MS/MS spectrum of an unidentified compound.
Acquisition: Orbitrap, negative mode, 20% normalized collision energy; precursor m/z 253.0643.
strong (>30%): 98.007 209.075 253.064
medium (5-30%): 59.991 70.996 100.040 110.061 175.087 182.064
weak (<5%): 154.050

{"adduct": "[M-H]-", "neutral_mass": "254.0725", "fragments": "209.075 C10H13N2OS-; 182.064 C9H12NOS-; 154.050 C7H8NO3-; 110.061 C6H8NO-; 100.040 C4H6NO2-; 98.007 C4H4NS-", "neutral_losses": "CO2 (carbon dioxide) to 209.075", "formula": "C11H14N2O3S", "smiles": "Cc1ncsc1C(=O)N1CCCCC1C(=O)O"}
